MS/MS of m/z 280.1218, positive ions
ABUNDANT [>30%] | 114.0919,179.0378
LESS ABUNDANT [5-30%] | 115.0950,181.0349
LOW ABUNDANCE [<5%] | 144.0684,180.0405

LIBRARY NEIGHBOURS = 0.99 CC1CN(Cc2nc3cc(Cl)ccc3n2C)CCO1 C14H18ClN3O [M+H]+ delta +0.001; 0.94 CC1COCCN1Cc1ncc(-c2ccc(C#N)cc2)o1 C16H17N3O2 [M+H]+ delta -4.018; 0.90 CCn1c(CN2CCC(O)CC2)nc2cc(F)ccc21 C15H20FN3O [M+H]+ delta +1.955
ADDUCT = [M+H]+
CANDIDATE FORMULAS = C7H17F4N5S (+1.6 ppm), C11H19ClFN3O2 (-1.6 ppm), C14H18ClN3O (+2.4 ppm), C9H15F6N3 (-8.9 ppm); 24 CHNOPSFCl formulas within 10 ppm
FORMULA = C14H18ClN3O
FRAGMENTS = 179.0378 C9H8ClN2+; 114.0919 C6H12NO+
SMILES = CC1COCCN1Cc1nc2cc(Cl)ccc2n1C
NAME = 5-chloro-1-methyl-2-[(3-methylmorpholin-4-yl)methyl]-1H-1,3-benzodiazole
INSTRUMENT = Bruker timsTOF Pro 2
COLLISION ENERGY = 40 eV
CCS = 165.8
